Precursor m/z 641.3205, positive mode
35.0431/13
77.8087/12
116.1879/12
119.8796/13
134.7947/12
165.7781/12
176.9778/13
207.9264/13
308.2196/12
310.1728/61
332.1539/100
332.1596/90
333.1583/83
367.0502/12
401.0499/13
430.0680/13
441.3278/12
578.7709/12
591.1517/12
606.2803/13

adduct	[2M+Na]+
formula	C13H22F3N3O2
precursor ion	C26H44F6N6NaO4+
instrument	Bruker timsTOF Pro 2
collision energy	20/40/60 eV combined
ccs	226.7
